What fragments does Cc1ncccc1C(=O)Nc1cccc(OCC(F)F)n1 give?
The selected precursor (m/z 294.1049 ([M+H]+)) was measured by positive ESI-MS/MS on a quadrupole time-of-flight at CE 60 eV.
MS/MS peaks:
ms2 <- data.frame(mz = c(82.0534, 91.0302, 92.0506, 93.0454, 94.0658, 110.0485, 119.0249, 120.0454, 155.0614, 156.0687, 186.0674),
  intensity = c(9, 9, 100, 10, 16, 10, 6, 16, 8, 6, 10))
CCS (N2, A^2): 156.5
